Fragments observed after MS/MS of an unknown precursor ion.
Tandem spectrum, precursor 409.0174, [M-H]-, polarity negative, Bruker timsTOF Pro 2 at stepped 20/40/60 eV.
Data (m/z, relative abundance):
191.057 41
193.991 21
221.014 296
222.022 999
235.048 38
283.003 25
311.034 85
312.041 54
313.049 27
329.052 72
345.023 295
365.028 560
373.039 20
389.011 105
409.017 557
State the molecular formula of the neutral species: C16H12ClFN4O4S. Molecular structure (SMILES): O=C(O)CCc1nc2c(=O)[nH]c(SCc3c(F)cccc3Cl)nc2nc1O.
